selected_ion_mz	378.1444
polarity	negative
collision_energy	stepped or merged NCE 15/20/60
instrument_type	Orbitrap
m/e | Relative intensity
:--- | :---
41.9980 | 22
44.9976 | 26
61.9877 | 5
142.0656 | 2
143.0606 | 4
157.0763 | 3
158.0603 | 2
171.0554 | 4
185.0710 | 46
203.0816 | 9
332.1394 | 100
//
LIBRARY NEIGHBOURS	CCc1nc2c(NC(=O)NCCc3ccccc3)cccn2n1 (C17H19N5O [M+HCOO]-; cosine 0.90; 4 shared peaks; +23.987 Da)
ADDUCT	[M+HCOO]-
FORMULA	C20H19N3O2
NEUTRAL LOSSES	CH2O2 (formic acid from the adduct) to 332.1394
DIAGNOSTIC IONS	41.9980 = cyanate
RDBE	13
SMILES	CC(NC(=O)Cn1cnc(-c2ccccc2)cc1=O)c1ccccc1
